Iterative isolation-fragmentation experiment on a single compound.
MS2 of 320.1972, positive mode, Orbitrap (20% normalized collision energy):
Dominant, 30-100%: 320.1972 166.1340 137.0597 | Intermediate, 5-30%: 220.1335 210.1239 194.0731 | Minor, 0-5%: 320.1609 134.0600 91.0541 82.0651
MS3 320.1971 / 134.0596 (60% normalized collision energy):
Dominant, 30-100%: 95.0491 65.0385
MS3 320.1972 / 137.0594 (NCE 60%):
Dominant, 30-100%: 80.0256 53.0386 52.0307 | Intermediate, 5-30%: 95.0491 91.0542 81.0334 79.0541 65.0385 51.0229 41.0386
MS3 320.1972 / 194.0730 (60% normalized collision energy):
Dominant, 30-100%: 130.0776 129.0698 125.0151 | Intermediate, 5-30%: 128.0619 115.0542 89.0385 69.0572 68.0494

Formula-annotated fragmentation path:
C17H26N3O3+, minus C9H18N2O2 gives C8H8NO+
C17H26N3O3+, minus C9H17N3O gives C8H9O2+
Adduct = [M+H]+
Formula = C17H25N3O3
Smiles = CCCc1occc1C(=O)N1CCC(N2CCCNC2=O)CC1
